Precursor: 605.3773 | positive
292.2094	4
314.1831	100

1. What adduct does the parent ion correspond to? [2M+Na]+
2. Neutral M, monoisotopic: 291.1947
3. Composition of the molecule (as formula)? C16H25N3O2
4. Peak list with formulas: 314.1831 C16H25N3NaO2+
5. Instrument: Bruker timsTOF Pro 2
6. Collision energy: stepped 20/40/60 eV
7. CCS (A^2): 270.4
